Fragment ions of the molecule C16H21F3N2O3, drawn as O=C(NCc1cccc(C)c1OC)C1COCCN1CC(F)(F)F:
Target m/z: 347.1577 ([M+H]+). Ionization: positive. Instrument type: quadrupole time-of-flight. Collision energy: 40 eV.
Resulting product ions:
77.039 2
79.055 2 (C6H7+)
105.070 41 (C8H9+)
112.038 6 (C3H5F3N+)
135.081 13 (C9H11O+)
138.053 6 (C5H7F3N+)
140.069 15 (C5H9F3N+)
168.063 100 (C6H9F3NO+)
Collision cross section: 173.7
